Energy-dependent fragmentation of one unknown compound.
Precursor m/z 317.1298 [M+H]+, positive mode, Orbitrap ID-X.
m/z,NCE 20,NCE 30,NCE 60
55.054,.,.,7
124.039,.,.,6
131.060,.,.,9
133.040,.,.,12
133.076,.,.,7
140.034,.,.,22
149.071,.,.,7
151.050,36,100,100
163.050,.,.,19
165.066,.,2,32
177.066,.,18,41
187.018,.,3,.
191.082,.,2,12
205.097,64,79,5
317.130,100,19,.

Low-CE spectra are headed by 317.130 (C17H18FN2O3+); high-CE spectra are headed by 151.050 (C7H7N2O2+).
For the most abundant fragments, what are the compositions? 205.097 C11H13N2O2+; 191.082 C10H11N2O2+; 177.066 C9H9N2O2+; 165.066 C8H9N2O2+; 163.050 C8H7N2O2+; 151.050 C7H7N2O2+; 133.040 C7H5N2O+
Best-fit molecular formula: C17H17FN2O3
Structure, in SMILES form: c1(C(=O)O)ccc(N2CCC(Oc3ccc(F)cc3)CC2)nc1
